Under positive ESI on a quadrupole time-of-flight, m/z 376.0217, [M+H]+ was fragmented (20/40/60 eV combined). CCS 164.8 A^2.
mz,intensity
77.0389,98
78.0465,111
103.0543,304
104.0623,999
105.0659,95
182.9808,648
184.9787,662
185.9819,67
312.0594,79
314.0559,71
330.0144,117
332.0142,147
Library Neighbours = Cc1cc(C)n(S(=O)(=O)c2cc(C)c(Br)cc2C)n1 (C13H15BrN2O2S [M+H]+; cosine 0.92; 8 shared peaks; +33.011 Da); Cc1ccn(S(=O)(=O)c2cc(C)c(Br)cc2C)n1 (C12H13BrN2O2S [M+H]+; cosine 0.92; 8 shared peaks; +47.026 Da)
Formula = C14H18BrNO4S
Fragments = 182.9808 C8H8Br+, 104.0623 C8H8+, 103.0543 C8H7+
Groups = carboxylic acid, sulfonamide, benzene ring, piperidine, aryl bromide
Smiles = O=C(O)C1CCN(S(=O)(=O)CCc2ccccc2Br)CC1
